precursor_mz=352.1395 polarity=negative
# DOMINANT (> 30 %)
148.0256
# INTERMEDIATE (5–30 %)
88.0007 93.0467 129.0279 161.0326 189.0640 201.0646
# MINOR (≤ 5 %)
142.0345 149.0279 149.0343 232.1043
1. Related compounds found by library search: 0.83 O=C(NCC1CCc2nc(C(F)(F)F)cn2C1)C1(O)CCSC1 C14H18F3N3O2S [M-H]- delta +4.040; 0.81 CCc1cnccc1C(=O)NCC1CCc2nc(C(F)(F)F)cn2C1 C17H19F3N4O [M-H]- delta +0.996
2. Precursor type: [M-H]-
3. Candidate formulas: C16H18F3N5O (+1.2 ppm), C10H23N7O5S (-3.9 ppm), C12H25FN5O2PS (+4.9 ppm), C10H21ClFN9O2 (-6.5 ppm), C15H28FNO3S2 (-7.6 ppm); 55 CHNOPSFCl formulas within 10 ppm
4. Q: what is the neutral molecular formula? C16H18F3N5O
5. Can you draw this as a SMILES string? N(C(=O)N(C)CC1CCc2nc(C(F)(F)F)cn2C1)c1ccncc1
6. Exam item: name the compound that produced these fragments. 3-methyl-1-(pyridin-4-yl)-3-{[2-(trifluoromethyl)-5H,6H,7H,8H-imidazo[1,2-a]pyridin-6-yl]methyl}urea
7. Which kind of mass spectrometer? Bruker timsTOF Pro 2
8. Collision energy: 60 eV
9. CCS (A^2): 185.0
